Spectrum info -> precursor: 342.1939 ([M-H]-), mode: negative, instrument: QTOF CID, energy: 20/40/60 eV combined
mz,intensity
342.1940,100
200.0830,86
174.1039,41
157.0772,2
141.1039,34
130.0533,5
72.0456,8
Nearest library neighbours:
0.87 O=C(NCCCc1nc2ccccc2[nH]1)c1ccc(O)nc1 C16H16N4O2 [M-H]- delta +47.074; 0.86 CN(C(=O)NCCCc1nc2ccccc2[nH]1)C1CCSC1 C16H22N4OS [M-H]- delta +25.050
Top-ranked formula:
C18H25N5O2
Which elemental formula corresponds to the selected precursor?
C18H24N5O2-
What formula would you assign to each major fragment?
200.0830 C11H10N3O-; 174.1039 C10H12N3-; 141.1039 C7H13N2O-; 130.0533 C8H6N2-; 72.0456 C3H6NO-
What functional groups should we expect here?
amide; urea; benzene ring; piperidine; imidazole
Give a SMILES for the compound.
CNC(=O)C1CCCN(C(=O)NCCCc2nc3ccccc3[nH]2)C1
